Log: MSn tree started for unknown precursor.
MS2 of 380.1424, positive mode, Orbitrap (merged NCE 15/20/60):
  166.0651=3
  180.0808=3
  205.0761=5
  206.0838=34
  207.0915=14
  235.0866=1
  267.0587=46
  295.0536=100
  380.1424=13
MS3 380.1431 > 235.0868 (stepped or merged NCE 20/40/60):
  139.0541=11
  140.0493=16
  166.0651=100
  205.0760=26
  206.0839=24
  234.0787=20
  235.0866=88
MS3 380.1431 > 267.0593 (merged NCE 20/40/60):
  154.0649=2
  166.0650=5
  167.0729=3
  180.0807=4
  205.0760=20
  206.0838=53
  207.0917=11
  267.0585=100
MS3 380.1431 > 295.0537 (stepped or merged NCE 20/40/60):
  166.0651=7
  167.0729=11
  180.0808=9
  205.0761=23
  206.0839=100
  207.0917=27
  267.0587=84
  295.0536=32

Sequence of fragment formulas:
C21H22N3O2S+ -(C6H11NO)-> C15H11N2OS+
C21H22N3O2S+ -(C5H11N)-> C16H11N2O2S+
Adduct: [M+H]+
Formula: C21H21N3O2S
Smiles: O=C(CSc1nccn(-c2cccc3ccccc23)c1=O)NC1CCCC1
